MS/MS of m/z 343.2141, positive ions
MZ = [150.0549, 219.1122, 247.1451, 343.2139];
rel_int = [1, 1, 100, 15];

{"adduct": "[M+H]+", "candidate_formulas": "C18H31ClN2O2 (-1.7 ppm), C10H28FN8O2P (+3.3 ppm), C19H26N4O2 (+3.6 ppm), C13H31FN4O3S (-9.5 ppm); 31 CHNOPSFCl formulas within 10 ppm", "formula": "C19H26N4O2", "precursor_ion": "C19H27N4O2+", "fragments": "247.1451 C14H19N2O2+", "rdbe": "9", "smiles": "CCOc1ccc(C(=O)N2CCCCC2Cn2nc(C)cc2C)cn1", "instrument": "Bruker timsTOF Pro 2", "collision_energy": "20 eV", "ccs": "188.4"}
